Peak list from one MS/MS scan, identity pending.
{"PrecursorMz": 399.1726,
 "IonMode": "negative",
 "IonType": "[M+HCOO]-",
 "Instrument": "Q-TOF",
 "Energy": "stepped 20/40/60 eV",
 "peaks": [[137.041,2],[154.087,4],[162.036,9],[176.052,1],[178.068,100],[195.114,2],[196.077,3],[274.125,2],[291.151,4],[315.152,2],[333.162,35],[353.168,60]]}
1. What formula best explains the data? C18H24F2N2O3
2. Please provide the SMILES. N(C(=O)CC(C)c1ccc(F)cc1F)C(CC(N)=O)C1CCOCC1
